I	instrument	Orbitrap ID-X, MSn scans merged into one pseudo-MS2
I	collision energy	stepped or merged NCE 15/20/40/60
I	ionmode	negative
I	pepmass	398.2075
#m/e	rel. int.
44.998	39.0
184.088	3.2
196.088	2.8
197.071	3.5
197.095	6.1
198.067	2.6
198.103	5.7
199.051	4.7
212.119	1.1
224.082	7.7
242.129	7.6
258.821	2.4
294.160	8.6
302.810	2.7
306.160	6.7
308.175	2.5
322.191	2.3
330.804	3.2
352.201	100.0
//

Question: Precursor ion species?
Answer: [M+HCOO]-
Question: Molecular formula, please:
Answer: C21H27N3O2
Question: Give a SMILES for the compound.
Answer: Cc1cc(N2CCOCC2)nc2ccc(NC(=O)C3CCCCC3)cc12
